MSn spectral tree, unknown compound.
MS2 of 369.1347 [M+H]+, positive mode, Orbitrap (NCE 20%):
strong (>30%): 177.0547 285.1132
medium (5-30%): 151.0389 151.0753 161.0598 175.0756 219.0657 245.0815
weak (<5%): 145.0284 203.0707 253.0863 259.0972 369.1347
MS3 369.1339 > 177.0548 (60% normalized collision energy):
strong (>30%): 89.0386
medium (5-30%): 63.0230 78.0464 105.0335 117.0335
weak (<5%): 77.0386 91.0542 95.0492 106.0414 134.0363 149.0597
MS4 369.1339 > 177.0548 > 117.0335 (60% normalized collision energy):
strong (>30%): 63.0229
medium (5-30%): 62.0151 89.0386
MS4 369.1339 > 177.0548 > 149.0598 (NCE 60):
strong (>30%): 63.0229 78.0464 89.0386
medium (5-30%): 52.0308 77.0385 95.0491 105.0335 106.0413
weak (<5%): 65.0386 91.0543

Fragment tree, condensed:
C21H21O6+ -(C11H12O3)-> C10H9O3+ -(C2H4O2)-> C8H5O+
C21H21O6+ -(C11H12O3)-> C10H9O3+ -(CO)-> C9H9O2+
Q: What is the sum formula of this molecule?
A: C21H20O6
Q: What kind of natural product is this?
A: Shikimates and Phenylpropanoids > Diarylheptanoids
Q: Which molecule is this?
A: curcumin
Q: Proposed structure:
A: COc1cc(C=CC(=O)CC(=O)C=Cc2ccc(O)c(OC)c2)ccc1O
Q: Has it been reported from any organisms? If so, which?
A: Curcuma longa, Curcuma xanthorrhiza, Zingiber zerumbet and others
